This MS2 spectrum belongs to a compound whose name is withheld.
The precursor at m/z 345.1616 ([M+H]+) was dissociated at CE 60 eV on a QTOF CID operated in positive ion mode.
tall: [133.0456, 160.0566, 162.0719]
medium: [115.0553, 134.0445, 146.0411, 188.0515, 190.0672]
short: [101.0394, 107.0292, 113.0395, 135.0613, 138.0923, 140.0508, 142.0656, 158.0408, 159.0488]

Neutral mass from [M+H]+: 345.1616 - 1.0073 = 344.1543 Da.
Within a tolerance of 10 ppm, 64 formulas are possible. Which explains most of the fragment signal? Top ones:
C12H21FN8OS 0.0 ppm, 95%
C19H21FN2O3 +2.0 ppm, 94%
C17H23F3N2S +2.7 ppm, 86%
C13H22FN6O2P +5.0 ppm, 92%
Tied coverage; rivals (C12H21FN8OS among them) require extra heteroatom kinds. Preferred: C19H21FN2O3, +2.0 ppm, RDBE 10.
Can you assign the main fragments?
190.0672 C11H9FNO+, loss of C8H13NO2
188.0515 C11H7FNO+, loss of C8H15NO2
162.0719 C10H9FN+, loss of C9H13NO3
160.0566 C10H7FN+, loss of C9H15NO3
146.0411 C9H5FN+, loss of C10H17NO3
With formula C19H21FN2O3, the structure that explains the spectrum is Cc1nc2cc(F)ccc2cc1C(=O)N1CCCCC1CCC(=O)O.
